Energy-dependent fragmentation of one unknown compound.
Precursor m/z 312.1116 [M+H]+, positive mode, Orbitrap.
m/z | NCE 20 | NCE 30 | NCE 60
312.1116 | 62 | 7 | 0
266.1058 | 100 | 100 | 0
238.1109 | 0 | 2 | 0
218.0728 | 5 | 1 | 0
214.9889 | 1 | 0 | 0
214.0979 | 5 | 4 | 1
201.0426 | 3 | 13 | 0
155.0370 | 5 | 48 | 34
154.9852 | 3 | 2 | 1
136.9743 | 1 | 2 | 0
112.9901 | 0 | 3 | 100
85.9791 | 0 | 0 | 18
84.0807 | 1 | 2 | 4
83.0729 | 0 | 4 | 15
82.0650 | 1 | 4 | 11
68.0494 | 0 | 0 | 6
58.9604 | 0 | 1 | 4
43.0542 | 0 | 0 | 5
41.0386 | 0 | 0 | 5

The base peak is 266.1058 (C13H17ClN3O+) when the collision energy is low and 112.9901 (C4H2ClN2+) when it is high.
Key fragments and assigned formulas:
266.1058 C13H17ClN3O+, 155.0370 C7H8ClN2+, 112.9901 C4H2ClN2+, 83.0729 C5H9N+, 82.0650 C5H8N+
What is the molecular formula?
C14H18ClN3O3
Elucidated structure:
CC(C)c1ncc(Cl)c(C(=O)N2CCC(C)(C(=O)O)C2)n1
